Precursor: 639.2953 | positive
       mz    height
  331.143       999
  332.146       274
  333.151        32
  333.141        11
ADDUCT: [2M+Na]+
FORMULA: C19H20N2O2
FRAGMENTS: 331.143 C19H20N2NaO2+
INSTRUMENT: Bruker timsTOF Pro 2
COLLISION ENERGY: 20/40/60 eV combined
CCS: 252.3
